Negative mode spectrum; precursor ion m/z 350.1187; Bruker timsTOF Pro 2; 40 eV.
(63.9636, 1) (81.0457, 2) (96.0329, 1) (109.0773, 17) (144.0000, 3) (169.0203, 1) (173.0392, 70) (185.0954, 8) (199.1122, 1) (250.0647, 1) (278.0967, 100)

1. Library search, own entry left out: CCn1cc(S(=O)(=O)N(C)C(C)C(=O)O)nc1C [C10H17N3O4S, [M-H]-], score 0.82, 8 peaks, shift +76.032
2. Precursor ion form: [M-H]-
3. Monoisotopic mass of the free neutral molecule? 351.1253
4. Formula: C16H21N3O4S
5. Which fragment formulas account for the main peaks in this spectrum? 278.0967 C13H16N3O2S-; 173.0392 C6H9N2O2S-; 109.0773 C6H9N2-
6. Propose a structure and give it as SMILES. CCn1cc(S(=O)(=O)N(CCC(=O)O)c2ccccc2C)nc1C
